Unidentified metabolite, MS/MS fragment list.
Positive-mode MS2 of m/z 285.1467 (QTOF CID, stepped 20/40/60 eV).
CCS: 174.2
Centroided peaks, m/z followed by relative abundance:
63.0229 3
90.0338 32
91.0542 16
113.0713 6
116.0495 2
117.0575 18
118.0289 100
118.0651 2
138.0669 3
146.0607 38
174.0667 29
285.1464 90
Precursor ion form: [M+H]+
Neutral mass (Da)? 284.1386
Formula, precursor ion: C14H17N6O+
Assign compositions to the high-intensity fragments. 174.0667 C9H8N3O+, 138.0669 C6H8N3O+
Formula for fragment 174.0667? C9H8N3O+
Anyone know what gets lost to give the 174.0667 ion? C5H9N3
What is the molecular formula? C14H16N6O
Note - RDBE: 10
Functional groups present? amide, benzene ring, pyrazole
Please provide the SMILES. CCn1nnc2cc(C(=O)Nc3cc(C)nn3C)ccc21
